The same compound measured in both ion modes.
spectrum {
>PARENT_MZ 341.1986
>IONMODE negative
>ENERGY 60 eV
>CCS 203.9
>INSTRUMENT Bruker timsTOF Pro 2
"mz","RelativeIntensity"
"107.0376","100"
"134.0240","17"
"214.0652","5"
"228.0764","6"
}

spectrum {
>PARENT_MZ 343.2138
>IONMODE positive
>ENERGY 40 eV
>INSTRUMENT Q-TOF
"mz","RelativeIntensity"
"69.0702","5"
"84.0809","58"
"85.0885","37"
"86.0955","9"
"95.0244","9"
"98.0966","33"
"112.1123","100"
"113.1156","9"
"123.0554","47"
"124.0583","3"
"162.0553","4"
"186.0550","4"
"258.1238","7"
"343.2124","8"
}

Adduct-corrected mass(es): 342.2059 from 341.1986 as [M-H]-; 342.2065 from 343.2138 as [M+H]+.
FORMULA	C19H26N4O2
FRAGMENTS	from the [M+H]+ precursor, 123.0554 C6H7N2O+, 112.1123 C7H14N+, 98.0966 C6H12N+, 85.0885 C5H11N+, 84.0809 C5H10N+
SMILES	CCn1cc(C(=O)Nc2ccc(OCCN3CCC(C)C3)cc2)cn1
